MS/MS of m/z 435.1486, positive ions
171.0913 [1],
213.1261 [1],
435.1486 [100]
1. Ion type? [M+H]+
2. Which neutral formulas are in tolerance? C23H22N4O3S (+0.1 ppm), C19H25ClF2N2O5 (-1.6 ppm), C24H23N2O4P (+4.1 ppm); 108 CHNOPSFCl formulas within 5 ppm
3. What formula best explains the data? C23H22N4O3S
4. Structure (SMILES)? Cc1nc(-c2ccc(S(=O)(=O)N3CCC(c4ccc5cccnc5n4)CC3)cc2)co1
5. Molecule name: 2-{1-[4-(2-methyl-1,3-oxazol-4-yl)benzenesulfonyl]piperidin-4-yl}-1,8-naphthyridine
6. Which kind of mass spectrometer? Orbitrap ID-X
7. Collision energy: NCE 20
